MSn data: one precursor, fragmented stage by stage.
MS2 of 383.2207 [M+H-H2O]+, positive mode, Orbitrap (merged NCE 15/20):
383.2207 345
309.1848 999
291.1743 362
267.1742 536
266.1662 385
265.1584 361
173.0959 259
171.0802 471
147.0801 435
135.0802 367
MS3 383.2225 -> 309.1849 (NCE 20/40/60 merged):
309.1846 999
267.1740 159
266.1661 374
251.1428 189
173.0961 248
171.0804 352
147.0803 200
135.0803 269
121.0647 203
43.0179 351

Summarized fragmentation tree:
C24H31O4+ -(C3H6O2)-> C21H25O2+
- Which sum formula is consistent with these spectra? C24H32O5
- Molecule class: Steroids and steroid derivatives / Pregnane steroids
- Any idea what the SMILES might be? CCC(=O)OC1(C(C)=O)CCC2C3CCC4=CC(=O)C=CC4(C)C3C(O)CC21C
- Name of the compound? deprodone propionate
